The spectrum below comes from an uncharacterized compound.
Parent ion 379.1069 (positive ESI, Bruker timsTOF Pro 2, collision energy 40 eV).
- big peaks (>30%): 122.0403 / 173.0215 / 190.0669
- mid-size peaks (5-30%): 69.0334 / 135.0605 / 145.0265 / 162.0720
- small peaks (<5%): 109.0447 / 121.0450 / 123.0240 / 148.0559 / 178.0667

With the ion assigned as [M+H]+, the free molecule has mass 379.1069 - 1.0073 = 378.0996.
Candidates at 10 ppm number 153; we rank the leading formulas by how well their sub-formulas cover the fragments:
C12H14F4N8S -0.5 ppm, 100%
C14H12F2N8O3 -1.1 ppm, 100%
C19H14F4N2O2 +1.3 ppm, 100%
Tied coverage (C19H14F4N2O2 / C12H14F4N8S). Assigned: C19H14F4N2O2 | +1.3 ppm | RDBE 12
Formulas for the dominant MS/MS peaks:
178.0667 C10H9FNO+, loss of C9H6F3NO
145.0265 C7H4F3+, loss of C12H11FN2O2
109.0447 C7H6F+, loss of C12H9F3N2O2; fluorobenzyl
Final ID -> O=C(NCCc1coc(-c2ccc(F)cc2)n1)c1ccc(C(F)(F)F)cc1 | C19H14F4N2O2
Caveat: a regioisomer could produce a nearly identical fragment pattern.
